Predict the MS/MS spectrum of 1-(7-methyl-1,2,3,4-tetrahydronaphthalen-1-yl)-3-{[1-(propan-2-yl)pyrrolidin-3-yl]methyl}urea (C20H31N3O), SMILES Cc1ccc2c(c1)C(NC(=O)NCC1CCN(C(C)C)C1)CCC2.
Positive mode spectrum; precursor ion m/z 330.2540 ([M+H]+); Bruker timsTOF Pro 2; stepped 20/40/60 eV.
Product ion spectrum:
peak_mz	Abund	Annotation
330.254	71	C20H32N3O+
186.160	7	C9H20N3O+
169.134	100	C9H17N2O+
145.102	87	C11H13+
143.155	19	C8H19N2+
130.078	18	C10H10+
127.087	15	C6H11N2O+
126.128	12	C8H16N+
117.070	8	C9H9+
105.070	22	C8H9+
84.081	10	C5H10N+
82.065	7	C5H8N+
